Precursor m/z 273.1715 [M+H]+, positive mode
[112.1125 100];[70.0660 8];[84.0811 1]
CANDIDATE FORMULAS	C7H22ClFN8 (+0.8 ppm), C15H20N4O (+1.9 ppm), C12H21FN4O2 (-2.3 ppm), C13H25N2O2P (-4.2 ppm); 10 CHNOPSFCl formulas within 10 ppm
FORMULA	C15H20N4O
FRAGMENTS	112.1125 C7H14N+; 70.0660 C4H8N+
RDBE	8
GROUPS	tertiary amine, pyridine, pyrrolidine
NAME	3-{[5-(1-propylpyrrolidin-2-yl)-1,2,4-oxadiazol-3-yl]methyl}pyridine
SMILES	CCCN1CCCC1c1nc(Cc2cccnc2)no1
INSTRUMENT	Bruker timsTOF Pro 2
COLLISION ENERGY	40 eV
CCS	163.7
